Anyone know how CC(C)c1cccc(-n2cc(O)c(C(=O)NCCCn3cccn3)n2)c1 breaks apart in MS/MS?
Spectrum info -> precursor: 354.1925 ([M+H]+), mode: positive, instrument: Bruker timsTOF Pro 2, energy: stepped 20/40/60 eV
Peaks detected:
81.0447:4% [C4H5N2+] 91.0541:5% [C7H7+] 104.0523:3% 109.0761:28% [C6H9N2+] 119.0859:5% [C9H11+] 131.0671:4% 132.0449:4% 146.0967:4% 228.1135:13% [C13H14N3O+] 229.0977:100% [C13H13N2O2+] 286.1553:53% [C16H20N3O2+] 354.1926:46% [C19H24N5O2+]
CCS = 197.7
